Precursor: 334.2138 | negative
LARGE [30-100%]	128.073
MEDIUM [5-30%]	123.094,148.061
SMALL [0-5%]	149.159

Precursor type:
[M-H]-
Which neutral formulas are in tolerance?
C18H29N3O3 (+0.6 ppm), C15H30FN3O4 (-2.9 ppm), C16H28F3N3O (+7.8 ppm); 16 CHNOPSFCl formulas within 10 ppm
Anyone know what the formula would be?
C18H29N3O3
Precursor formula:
C18H28N3O3-
Single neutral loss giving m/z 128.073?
C12H18N2O
Proposed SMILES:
Cc1nn(CC(C)C)c(C)c1CCC(=O)N1CCCC(C(=O)O)C1
Instrument:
Bruker timsTOF Pro 2
CE:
60 eV
CCS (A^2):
192.0
